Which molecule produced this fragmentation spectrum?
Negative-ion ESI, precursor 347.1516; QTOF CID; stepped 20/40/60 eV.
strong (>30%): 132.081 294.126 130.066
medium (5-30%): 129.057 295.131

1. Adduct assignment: [M-H]-
2. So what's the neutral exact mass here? 348.1586
3. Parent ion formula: C20H19N4O2-
4. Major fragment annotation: 294.126 C17H16N3O2-; 132.081 C9H10N-; 130.066 C9H8N-
5. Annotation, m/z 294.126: C17H16N3O2-
6. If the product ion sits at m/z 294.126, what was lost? C3H3N
7. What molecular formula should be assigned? C20H20N4O2
8. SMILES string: N#CCCN(Cc1ccccn1)C(=O)C(=O)Nc1ccc2c(c1)CCC2
